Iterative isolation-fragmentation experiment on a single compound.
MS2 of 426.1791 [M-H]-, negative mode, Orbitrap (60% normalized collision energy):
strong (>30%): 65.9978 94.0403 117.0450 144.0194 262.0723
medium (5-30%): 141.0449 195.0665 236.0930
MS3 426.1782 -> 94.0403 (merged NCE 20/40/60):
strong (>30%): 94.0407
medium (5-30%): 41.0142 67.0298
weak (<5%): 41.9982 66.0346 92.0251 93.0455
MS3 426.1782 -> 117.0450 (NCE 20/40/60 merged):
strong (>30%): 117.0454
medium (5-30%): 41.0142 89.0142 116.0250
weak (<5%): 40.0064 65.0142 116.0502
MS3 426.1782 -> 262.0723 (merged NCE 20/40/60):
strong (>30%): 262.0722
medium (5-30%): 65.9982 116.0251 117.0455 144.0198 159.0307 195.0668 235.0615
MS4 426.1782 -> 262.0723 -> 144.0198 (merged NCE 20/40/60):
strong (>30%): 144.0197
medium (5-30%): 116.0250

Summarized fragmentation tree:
C22H20N9O- -(C18H16N6O)-> C4H4N3-
C22H20N9O- -(C15H15N7O)-> C7H5N2-
C22H20N9O- -(C8H12N4)-> C14H8N5O- -(C7H6N2)-> C7H2N3O-
formula	C22H21N9O
smiles	O=C(c1cn(-c2cc(Nc3ccccc3)ncn2)cn1)N1CCN(c2ncccn2)CC1
name	N-PHENYL-6-{4-[4-(PYRIMIDIN-2-YL)PIPERAZINE-1-CARBONYL]-1H-IMIDAZOL-1-YL}PYRIMIDIN-4-AMINE
